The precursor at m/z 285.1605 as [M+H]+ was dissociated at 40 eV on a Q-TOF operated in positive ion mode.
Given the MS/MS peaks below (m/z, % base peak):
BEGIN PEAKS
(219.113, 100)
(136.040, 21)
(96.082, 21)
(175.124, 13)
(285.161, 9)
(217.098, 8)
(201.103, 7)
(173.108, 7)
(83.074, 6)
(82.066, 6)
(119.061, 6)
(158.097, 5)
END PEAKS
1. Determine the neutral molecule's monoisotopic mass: 284.1525
2. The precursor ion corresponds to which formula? C17H21N2O2+
3. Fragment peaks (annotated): 219.113 C12H15N2O2+; 217.098 C12H13N2O2+; 175.124 C11H15N2+; 136.040 C7H6NO2+; 96.082 C6H10N+
4. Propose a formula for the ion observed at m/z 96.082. C6H10N+
5. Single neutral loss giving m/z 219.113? C5H6
6. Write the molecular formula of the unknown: C17H20N2O2
7. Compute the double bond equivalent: 9
8. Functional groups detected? carboxylic acid, tertiary amine, pyridine, pyrrolidine
9. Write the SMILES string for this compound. CC12CN(Cc3ncccc3C(=O)O)CC1C1C=CC2C1
